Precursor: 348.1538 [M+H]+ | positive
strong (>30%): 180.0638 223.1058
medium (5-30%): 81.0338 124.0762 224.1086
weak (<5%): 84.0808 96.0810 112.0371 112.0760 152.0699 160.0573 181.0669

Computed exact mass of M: 347.1457
What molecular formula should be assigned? C15H20F3N3O3
Give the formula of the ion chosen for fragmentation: C15H21F3N3O3+
Peak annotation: 223.1058 C9H14F3N2O+, 180.0638 C7H9F3NO+, 124.0762 C7H10NO+, 112.0760 C6H10NO+, 84.0808 C5H10N+, 81.0338 C5H5O+
What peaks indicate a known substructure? 84.0808 = tetrahydropyridinium (piperidine type)
How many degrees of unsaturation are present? 6
Structure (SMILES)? O=C(CN1CCCC(C(=O)NCC(F)(F)F)C1)NCc1ccco1
Identified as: 1-({[(furan-2-yl)methyl]carbamoyl}methyl)-N-(2,2,2-trifluoroethyl)piperidine-3-carboxamide
Instrument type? Bruker timsTOF Pro 2
Energy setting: 40 eV
Collision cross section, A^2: 183.0
